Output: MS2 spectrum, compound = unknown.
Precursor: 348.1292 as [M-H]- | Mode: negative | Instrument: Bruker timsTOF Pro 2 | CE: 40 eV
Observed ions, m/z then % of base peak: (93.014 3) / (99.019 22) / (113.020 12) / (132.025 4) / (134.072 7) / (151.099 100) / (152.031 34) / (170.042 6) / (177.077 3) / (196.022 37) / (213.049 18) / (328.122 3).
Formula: C16H17F2N5O2. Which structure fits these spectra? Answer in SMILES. O=C(NCC(=O)N1CCCCC1c1nc[nH]n1)c1cc(F)cc(F)c1.
